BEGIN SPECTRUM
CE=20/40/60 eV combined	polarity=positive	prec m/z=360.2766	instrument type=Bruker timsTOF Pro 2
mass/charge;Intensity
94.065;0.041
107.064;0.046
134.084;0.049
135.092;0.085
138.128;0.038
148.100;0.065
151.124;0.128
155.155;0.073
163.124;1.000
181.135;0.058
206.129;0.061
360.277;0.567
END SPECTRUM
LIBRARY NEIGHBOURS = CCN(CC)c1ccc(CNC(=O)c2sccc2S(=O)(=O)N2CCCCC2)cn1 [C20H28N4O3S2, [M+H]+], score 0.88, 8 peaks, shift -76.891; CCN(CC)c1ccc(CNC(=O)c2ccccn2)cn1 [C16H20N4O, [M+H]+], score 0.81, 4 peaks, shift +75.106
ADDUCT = [M+H]+
NEUTRAL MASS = 359.2685
CANDIDATE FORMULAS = C17H34FN5O2 (-0.9 ppm), C20H33N5O (+2.3 ppm), C18H38N3O2P (-2.3 ppm), C17H37N5OS (-7.1 ppm), C20H38FNOS (+9.8 ppm); 9 CHNOPSFCl formulas within 10 ppm
FORMULA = C20H33N5O
SMILES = CCN(CC)c1ccc(CNC(=O)NC2CCN(CC3CC3)CC2)cn1
